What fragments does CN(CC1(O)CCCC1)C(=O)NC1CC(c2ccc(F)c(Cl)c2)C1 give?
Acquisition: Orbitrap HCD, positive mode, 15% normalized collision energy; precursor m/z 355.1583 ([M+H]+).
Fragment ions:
112.1112:79; 130.1218:14; 337.1476:100 C18H23ClFN2O+; 355.1580:8 C18H25ClFN2O2+
